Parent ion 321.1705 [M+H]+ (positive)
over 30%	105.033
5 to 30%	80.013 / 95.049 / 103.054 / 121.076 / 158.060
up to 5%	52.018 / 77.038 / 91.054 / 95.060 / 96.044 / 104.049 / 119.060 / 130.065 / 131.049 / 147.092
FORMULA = C19H20N4O
RDBE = 12
SMILES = C1CN(c2ccccn2)CCN1Cc1cnoc1-c1ccccc1
NAME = 1-[(5-PHENYL-1,2-OXAZOL-4-YL)METHYL]-4-(PYRIDIN-2-YL)PIPERAZINE
INSTRUMENT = Orbitrap ID-X
COLLISION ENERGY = NCE 60
